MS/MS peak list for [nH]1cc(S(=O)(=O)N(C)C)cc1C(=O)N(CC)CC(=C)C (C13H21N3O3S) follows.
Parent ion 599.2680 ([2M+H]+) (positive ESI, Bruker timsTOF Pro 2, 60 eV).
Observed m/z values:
99.105 26
100.112 999
110.024 21
119.074 45
120.081 55
134.061 33
166.033 21
179.122 21
191.117 38
207.113 184
255.080 106
Ion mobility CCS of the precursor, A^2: 233.2
